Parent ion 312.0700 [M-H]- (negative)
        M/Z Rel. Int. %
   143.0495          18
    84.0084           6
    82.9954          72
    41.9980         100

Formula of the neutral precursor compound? C17H15NO3S. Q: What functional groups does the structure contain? amide; alcohol; benzene ring; furan; thiophene. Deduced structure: O=C(NCC(O)c1ccc(-c2ccco2)cc1)c1cccs1. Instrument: Orbitrap ID-X. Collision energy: 60% (normalized).
